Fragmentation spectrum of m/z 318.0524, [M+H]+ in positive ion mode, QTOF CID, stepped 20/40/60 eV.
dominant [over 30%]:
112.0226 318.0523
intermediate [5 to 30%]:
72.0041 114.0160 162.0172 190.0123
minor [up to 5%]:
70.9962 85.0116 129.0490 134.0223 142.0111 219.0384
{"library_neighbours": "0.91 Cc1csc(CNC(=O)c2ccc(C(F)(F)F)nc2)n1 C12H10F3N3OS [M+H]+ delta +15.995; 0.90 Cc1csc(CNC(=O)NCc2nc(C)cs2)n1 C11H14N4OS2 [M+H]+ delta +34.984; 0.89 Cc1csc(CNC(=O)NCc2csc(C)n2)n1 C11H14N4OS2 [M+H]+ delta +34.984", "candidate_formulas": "C12H10F3N3O2S (+1.7 ppm), C9H12ClN7O2S (-3.3 ppm), C10H9F6N3S (+9.4 ppm); 73 CHNOPSFCl formulas within 10 ppm", "formula": "C12H10F3N3O2S", "precursor_ion": "C12H11F3N3O2S+", "rdbe": "8", "smiles": "Cc1csc(CNC(=O)c2ccc(C(F)(F)F)[nH]c2=O)n1"}
